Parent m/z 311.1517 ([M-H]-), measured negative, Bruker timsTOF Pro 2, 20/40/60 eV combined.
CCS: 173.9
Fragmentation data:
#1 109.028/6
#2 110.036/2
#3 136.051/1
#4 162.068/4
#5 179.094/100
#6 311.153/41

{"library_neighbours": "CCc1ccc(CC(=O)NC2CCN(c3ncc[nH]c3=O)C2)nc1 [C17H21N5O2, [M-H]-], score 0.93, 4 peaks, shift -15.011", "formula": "C17H20N4O2", "smiles": "Cc1ccc(CC(=O)NC2CCN(c3ncc[nH]c3=O)C2)cc1", "name": "2-(4-methylphenyl)-N-[1-(3-oxo-3,4-dihydropyrazin-2-yl)pyrrolidin-3-yl]acetamide"}
